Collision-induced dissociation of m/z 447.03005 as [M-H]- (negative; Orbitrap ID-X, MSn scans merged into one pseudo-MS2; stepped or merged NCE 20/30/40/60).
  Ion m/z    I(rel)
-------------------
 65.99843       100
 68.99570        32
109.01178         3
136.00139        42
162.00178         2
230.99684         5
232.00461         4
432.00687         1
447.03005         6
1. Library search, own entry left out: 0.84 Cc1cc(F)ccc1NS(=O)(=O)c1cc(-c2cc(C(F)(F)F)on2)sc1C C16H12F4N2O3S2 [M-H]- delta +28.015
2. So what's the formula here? C17H15F3N2O5S2
3. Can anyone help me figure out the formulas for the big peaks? 232.00461 C9H5F3NOS-; 136.00139 C4HF3NO-; 68.99570 CF3-; 65.99843 C3NO-
4. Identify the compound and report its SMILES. COc1ccc(NS(=O)(=O)c2cc(-c3cc(C(F)(F)F)on3)sc2C)cc1OC
